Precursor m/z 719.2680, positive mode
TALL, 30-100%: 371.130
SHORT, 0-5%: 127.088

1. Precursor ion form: [2M+Na]+
2. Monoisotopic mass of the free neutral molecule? 348.1398
3. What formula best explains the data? C17H18F2N4O2
4. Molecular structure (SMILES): Cc1nn(C)c(C)c1C(=O)NC1CCN(c2c(F)cccc2F)C1=O
5. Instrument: Bruker timsTOF Pro 2
6. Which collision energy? 60 eV
7. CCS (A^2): 251.1
